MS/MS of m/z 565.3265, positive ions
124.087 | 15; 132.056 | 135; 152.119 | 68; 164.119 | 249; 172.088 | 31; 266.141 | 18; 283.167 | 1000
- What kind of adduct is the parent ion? [2M+H]+
- Molecular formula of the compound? C15H18N6
- Which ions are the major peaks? 283.167 C15H19N6+; 172.088 C10H10N3+; 164.119 C9H14N3+; 152.119 C8H14N3+; 132.056 C7H6N3+
- Groups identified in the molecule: nitrile, pyridine
- Which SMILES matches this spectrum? CCc1nnc2n1CC(CNc1ncccc1C#N)CC2
- Instrument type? Bruker timsTOF Pro 2
- Energy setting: 60 eV
- Collision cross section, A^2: 225.4
